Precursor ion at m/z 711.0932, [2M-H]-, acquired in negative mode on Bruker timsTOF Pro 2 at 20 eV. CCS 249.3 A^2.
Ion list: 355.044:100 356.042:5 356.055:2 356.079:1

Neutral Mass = 356.0501
Formula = C14H16N2O5S2
Precursor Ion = C28H31N4O10S4-
Rdbe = 8
